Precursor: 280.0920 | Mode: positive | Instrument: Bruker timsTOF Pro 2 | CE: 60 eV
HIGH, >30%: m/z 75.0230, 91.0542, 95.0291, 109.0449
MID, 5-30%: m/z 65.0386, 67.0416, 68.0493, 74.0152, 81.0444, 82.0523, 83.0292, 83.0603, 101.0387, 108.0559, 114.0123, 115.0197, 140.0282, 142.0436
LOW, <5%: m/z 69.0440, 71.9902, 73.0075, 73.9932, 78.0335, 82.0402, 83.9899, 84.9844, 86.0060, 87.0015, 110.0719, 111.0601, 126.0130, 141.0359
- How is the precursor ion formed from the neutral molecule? [M+H]+
- Uncharged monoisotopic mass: 279.0842
- The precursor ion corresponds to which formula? C13H15FN3OS+
- The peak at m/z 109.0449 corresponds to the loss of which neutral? C6H9N3OS
- Formula: C13H14FN3OS
- What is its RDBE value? 8
- Structure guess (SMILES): Fc1cccc(OCCSc2nnc(C3CC3)[nH]2)c1
- Title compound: 3-cyclopropyl-5-{[2-(3-fluorophenoxy)ethyl]sulfanyl}-4H-1,2,4-triazole
